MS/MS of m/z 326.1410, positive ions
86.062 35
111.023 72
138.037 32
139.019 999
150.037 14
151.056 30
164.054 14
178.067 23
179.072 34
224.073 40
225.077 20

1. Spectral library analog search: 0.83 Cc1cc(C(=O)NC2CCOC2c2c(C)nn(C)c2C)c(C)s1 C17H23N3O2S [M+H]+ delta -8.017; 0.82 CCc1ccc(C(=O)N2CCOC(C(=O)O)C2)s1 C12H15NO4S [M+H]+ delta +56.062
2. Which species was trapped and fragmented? [M+H]+
3. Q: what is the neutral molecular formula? C16H20FNO5
4. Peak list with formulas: 224.073 C11H11FNO3+; 139.019 C7H4FO2+; 138.037 C7H5FNO+; 86.062 C4H8NO+
5. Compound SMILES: c1cc(C(=O)NC2(C(=O)OC(C)(C)C)CCOC2)cc(F)c1O
6. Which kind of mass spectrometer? Bruker timsTOF Pro 2
7. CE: 40 eV
